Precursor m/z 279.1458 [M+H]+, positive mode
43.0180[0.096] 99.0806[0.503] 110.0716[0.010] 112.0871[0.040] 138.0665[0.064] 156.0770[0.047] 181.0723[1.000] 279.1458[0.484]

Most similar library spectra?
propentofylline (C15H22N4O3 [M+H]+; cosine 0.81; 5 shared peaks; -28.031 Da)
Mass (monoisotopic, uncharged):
278.1379
Assigned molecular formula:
C13H18N4O3
Top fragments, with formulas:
181.0723 C7H9N4O2+; 99.0806 C6H11O+; 43.0180 C2H3O+
Structural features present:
ketone, imidazole, pyrimidine
Molecule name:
pentoxifylline
Which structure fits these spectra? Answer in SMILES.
CC(=O)CCCCn1c(=O)c2c(ncn2C)n(C)c1=O
Instrument:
Orbitrap ID-X
Which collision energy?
NCE 20
